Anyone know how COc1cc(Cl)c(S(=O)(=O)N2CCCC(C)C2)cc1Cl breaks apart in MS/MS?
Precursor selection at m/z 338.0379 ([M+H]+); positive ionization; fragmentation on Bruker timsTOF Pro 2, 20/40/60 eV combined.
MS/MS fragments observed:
Peak m/z	I
98.0965	100
338.0380	93
84.0807	77
238.9332	21
190.9662	16
110.9997	15
174.9713	15
112.0070	11
70.0651	9
159.9478	8
75.0229	5
140.9737	4
Ion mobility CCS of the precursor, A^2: 168.7
